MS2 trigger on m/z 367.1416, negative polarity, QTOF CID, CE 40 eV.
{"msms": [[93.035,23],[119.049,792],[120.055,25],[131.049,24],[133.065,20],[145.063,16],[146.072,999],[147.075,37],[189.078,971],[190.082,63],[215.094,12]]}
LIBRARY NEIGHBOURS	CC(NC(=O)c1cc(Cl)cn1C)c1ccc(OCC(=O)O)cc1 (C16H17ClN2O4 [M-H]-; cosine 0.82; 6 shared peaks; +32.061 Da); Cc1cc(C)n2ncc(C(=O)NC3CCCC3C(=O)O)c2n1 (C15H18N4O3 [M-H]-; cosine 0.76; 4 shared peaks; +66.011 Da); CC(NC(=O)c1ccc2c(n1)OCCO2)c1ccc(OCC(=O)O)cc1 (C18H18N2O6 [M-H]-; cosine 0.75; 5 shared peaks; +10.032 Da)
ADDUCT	[M-H]-
FORMULA	C19H20N4O4
FRAGMENTS	189.078 C9H9N4O-, 146.072 C8H8N3-, 119.049 C8H7O-
GROUPS	carboxylic acid; amide; benzene ring; pyrazole; pyrimidine
SMILES	Cc1cc2ncc(C(=O)NC(C)c3ccc(OCC(=O)O)cc3)c(C)n2n1
